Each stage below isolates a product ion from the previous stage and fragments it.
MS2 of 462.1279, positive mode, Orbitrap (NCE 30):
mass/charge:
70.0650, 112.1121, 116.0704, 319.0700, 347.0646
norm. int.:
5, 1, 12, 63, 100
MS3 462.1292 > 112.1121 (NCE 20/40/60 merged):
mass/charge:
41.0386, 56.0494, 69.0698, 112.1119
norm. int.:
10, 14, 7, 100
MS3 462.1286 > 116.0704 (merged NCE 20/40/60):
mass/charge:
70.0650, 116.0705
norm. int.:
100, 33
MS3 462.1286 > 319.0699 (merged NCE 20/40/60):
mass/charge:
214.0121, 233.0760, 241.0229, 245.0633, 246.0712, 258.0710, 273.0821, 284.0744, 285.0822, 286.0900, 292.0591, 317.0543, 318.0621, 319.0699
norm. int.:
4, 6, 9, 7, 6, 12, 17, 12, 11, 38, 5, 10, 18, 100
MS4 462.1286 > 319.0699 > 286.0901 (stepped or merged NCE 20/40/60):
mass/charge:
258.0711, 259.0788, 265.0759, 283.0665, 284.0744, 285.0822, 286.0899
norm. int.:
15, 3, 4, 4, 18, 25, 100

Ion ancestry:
C25H21FN3O3S+ -(C20H11FN2OS)-> C5H10NO2+
C25H21FN3O3S+ -(C6H9NO3)-> C19H12FN2S+ -(HS)-> C19H11FN2+
{"adduct": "[M+H]+", "formula": "C25H20FN3O3S", "smiles": "N#Cc1c(-c2ccc(F)cc2)cc(-c2ccccc2)nc1SCC(=O)N1CCCC1C(=O)O", "name": "1-({[3-cyano-4-(4-fluorophenyl)-6-phenyl-2-pyridinyl]sulfanyl}acetyl)proline"}
